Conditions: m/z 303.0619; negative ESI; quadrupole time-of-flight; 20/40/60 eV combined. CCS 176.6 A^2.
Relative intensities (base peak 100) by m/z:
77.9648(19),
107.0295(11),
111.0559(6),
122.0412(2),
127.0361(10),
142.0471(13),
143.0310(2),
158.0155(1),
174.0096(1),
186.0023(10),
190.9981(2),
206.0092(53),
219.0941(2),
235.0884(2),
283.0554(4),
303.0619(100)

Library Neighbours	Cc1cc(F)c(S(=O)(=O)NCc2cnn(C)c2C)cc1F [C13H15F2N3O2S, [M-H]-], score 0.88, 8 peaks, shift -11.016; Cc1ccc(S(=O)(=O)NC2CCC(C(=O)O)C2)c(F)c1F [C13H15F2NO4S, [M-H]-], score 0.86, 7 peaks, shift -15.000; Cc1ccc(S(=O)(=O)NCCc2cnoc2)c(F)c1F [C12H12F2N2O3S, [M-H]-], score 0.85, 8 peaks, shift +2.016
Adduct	[M-H]-
Formula	C12H14F2N2O3S
Fragments	206.0092 C7H6F2NO2S-; 107.0295 C7H4F-; 77.9648 NO2S-
Smiles	Cc1cc(F)c(S(=O)(=O)NC2CC(=O)N(C)C2)cc1F
